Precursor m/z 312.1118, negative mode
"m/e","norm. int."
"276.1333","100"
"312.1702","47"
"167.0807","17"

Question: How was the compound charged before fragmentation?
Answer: [M+Cl]-
Question: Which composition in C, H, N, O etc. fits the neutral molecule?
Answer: C14H19N3O3
Question: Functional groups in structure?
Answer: amide
Question: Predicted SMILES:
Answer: NC(=O)C1(NC(=O)c2cc(C3CC3)no2)CCCCC1
Question: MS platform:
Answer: Orbitrap ID-X
Question: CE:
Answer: NCE 20
